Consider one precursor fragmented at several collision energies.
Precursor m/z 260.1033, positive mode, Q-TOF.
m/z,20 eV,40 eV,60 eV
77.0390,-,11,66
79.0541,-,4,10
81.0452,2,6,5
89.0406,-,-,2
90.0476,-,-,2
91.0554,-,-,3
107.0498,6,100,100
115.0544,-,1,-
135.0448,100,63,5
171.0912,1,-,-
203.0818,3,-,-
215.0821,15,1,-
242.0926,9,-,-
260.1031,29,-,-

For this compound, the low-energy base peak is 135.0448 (C8H7O2+) and the high-energy base peak is 107.0498 (C7H7O+).
{"adduct": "[M+H]+", "fragments": "135.0448 C8H7O2+, 107.0498 C7H7O+, 77.0390 C6H5+", "formula": "C13H13N3O3", "smiles": "O=C(Cn1cccn1)NCc1ccc(C(=O)O)cc1"}
